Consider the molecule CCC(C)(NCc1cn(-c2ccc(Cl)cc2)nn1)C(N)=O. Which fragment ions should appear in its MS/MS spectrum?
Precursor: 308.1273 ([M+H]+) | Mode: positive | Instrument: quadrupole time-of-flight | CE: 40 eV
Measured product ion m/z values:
72.0810 17
77.0385 3
93.0576 3
101.0393 15
102.0468 7
108.0814 16
111.0001 4
128.0503 60
129.0572 32
138.0111 3
164.0270 100
